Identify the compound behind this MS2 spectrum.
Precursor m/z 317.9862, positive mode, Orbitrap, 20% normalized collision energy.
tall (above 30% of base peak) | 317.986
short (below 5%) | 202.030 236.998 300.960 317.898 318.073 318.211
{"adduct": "[M+H]+", "neutral_mass": "316.9793", "formula": "C11H9Cl2N3O2S", "smiles": "NS(=O)(=O)c1cnccc1Nc1ccc(Cl)c(Cl)c1"}
